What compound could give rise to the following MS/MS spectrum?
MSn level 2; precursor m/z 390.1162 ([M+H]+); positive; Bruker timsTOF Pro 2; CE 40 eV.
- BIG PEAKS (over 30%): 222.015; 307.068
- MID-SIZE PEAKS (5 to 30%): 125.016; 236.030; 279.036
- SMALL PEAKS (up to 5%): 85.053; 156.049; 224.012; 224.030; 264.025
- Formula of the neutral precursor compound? C18H20ClN5OS
- Any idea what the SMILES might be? Cn1ncnc1C1COCCN1Cc1csc(Cc2ccc(Cl)cc2)n1
